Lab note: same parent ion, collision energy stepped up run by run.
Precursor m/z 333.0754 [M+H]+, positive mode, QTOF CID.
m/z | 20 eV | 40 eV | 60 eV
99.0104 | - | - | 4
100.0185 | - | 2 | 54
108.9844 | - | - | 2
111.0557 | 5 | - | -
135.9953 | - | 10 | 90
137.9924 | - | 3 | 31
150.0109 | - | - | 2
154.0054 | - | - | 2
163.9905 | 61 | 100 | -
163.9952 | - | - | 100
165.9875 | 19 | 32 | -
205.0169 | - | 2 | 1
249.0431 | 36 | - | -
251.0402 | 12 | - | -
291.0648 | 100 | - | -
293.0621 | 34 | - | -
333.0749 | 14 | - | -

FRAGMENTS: 291.0648 C13H12ClN4O2+, 249.0431 C12H10ClN2O2+, 163.9905 C8H3ClNO+, 135.9953 C7H3ClN+, 100.0185 C7H2N+
FORMULA: C15H13ClN4O3
SMILES: Cc1nc(C2CN(C(=O)c3cc(C#N)ccc3Cl)CCO2)no1
NAME: 4-chloro-3-[2-(5-methyl-1,2,4-oxadiazol-3-yl)morpholine-4-carbonyl]benzonitrile
